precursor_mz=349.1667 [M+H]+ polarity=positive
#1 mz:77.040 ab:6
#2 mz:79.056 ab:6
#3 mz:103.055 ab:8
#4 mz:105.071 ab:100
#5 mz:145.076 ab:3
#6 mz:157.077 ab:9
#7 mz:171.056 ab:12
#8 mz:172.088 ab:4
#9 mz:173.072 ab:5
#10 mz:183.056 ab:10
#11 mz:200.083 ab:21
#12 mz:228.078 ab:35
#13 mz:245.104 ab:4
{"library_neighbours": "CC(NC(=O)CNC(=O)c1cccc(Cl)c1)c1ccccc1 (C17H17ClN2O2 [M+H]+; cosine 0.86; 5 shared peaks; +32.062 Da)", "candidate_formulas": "C16H29Cl2F3 (-1.2 ppm), C9H23ClF2N8O2 (-1.8 ppm), C20H20N4O2 (+2.3 ppm), C10H18F2N10O2 (+3.4 ppm), C13H27ClF2N2O4 (-9.5 ppm); 61 CHNOPSFCl formulas within 10 ppm", "formula": "C20H20N4O2", "fragments": "228.078 C12H10N3O2+; 200.083 C11H10N3O+; 105.071 C8H9+", "smiles": "CC(NC(=O)Cn1cc(C(N)=O)c(-c2ccccc2)n1)c1ccccc1", "name": "3-phenyl-1-{[(1-phenylethyl)carbamoyl]methyl}-1H-pyrazole-4-carboxamide", "instrument": "Bruker timsTOF Pro 2", "collision_energy": "40 eV", "ccs": "193.4"}
